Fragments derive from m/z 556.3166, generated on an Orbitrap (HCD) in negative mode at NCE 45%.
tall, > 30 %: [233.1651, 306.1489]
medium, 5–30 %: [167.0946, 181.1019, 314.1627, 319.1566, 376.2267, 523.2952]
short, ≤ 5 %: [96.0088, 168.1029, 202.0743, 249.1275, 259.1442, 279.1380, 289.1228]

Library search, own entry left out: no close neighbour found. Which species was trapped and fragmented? [M-H]-. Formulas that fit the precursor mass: C30H47F3NO3P (-1.2 ppm), C24H41F2N9O4 (-1.9 ppm), C34H43N3O4 (-2.7 ppm), C25H45FN7O4P (-2.9 ppm), C21H44F5N5O6 (+4.8 ppm); 91 CHNOPSFCl formulas within 5 ppm. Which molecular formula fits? C34H43N3O4. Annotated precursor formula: C34H42N3O4-. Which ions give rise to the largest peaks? 523.2952 C34H39N2O3-, 376.2267 C25H30NO2-, 314.1627 C18H22N2O3-, 306.1489 C20H20NO2-, 233.1651 C14H21N2O-. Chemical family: Carboxylic acids and derivatives / Amino acids, peptides, and analogues. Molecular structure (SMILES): Cc1cc(CCCC(CC(=O)NO)C(=O)NC(C(=O)NC(C)c2ccccc2)C(C)(C)C)ccc1-c1ccccc1.
